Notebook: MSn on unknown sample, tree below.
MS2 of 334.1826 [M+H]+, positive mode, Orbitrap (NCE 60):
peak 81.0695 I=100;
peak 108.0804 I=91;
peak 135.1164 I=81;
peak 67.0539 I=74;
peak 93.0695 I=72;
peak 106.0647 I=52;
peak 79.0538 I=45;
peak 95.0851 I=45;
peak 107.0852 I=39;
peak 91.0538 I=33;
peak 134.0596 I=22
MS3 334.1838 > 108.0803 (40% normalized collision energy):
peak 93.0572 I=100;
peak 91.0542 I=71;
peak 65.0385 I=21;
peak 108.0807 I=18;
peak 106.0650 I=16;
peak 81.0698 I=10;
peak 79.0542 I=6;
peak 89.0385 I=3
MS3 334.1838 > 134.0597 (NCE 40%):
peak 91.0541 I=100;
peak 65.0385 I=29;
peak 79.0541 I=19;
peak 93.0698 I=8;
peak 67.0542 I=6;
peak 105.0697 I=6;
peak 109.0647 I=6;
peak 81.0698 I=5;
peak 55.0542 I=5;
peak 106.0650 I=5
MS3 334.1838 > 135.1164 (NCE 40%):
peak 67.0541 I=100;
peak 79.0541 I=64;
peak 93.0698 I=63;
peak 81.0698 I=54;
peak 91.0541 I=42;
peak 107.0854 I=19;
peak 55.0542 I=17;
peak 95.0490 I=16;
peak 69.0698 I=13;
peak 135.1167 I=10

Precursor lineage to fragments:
C19H28NO2S+ -(C12H18O2S)-> C7H10N+
C19H28NO2S+ -(C11H20OS)-> C8H8NO+
C19H28NO2S+ -(C9H13NO2S)-> C10H15+
{"formula": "C19H27NO2S", "smiles": "C[S+]([O-])Cc1cccc(NC(=O)C2CCC3CCCCC3C2)c1", "name": "N-[3-(methanesulfinylmethyl)phenyl]-decahydronaphthalene-2-carboxamide"}
